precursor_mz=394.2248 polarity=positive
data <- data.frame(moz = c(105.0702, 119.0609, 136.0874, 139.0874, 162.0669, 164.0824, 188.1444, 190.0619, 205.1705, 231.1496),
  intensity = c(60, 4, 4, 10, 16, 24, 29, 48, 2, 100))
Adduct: [M+H]+
Formula: C22H27N5O2
Smiles: Cn1nc(-c2ccco2)cc1NC(=O)NC1CCN(CCc2ccccc2)CC1
Name: 3-[3-(furan-2-yl)-1-methyl-1H-pyrazol-5-yl]-1-[1-(2-phenylethyl)piperidin-4-yl]urea
Instrument: Bruker timsTOF Pro 2
Collision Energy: 40 eV
Ccs: 201.4
